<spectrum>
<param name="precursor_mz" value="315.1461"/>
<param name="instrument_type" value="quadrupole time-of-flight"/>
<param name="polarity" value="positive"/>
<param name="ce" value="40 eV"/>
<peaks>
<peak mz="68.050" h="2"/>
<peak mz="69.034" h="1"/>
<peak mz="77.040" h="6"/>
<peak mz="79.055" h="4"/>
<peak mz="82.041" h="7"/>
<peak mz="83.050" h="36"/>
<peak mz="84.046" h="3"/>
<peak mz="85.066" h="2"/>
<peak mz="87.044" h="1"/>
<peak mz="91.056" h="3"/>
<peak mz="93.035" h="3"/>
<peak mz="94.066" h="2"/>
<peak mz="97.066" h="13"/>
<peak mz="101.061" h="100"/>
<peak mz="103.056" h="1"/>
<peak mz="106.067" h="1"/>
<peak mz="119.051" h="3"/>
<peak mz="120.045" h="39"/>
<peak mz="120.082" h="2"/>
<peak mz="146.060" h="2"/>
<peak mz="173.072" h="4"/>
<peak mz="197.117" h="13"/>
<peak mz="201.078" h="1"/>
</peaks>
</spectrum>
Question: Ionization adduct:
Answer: [M+H]+
Question: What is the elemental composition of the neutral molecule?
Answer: C16H18N4O3
Question: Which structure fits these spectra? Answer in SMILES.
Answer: N#Cc1cccc(OCc2cn(CC3(O)CCCOC3)nn2)c1
